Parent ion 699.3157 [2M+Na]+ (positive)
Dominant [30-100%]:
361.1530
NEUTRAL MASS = 338.1630
FORMULA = C20H22N2O3
PRECURSOR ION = C40H44N4NaO6+
FRAGMENTS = 361.1530 C20H22N2NaO3+
INSTRUMENT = Bruker timsTOF Pro 2
COLLISION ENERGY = 40 eV
CCS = 260.2
